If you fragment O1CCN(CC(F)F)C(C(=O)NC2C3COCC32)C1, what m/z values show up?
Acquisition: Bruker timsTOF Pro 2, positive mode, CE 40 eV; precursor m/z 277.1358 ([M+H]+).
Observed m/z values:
150.0730,100
122.0782,22
120.0626,15
94.0469,9
92.0308,3
74.0409,3
